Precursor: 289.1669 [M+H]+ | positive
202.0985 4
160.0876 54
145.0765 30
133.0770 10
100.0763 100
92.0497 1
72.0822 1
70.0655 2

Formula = C15H20N4O2
Fragments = 160.0876 C9H10N3+, 145.0765 C9H9N2+, 100.0763 C5H10NO+
Smiles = Cn1c(CNC(=O)CN2CCOCC2)nc2ccccc21
Name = N-[(1-methylbenzimidazol-2-yl)methyl]-2-morpholin-4-ylacetamide
Instrument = Bruker timsTOF Pro 2
Collision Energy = 40 eV
Ccs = 172.4
